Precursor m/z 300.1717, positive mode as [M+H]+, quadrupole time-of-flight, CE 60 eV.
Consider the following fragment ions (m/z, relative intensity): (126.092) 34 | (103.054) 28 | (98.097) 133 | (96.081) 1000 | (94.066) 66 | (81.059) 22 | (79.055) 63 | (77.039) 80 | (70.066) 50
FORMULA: C17H21N3O2
SMILES: CCc1ccc(-c2noc(C3CN4CCCC4CO3)n2)cc1
NAME: 3-(4-ethylphenyl)-5-{hexahydro-1H-pyrrolo[2,1-c][1,4]oxazin-3-yl}-1,2,4-oxadiazole
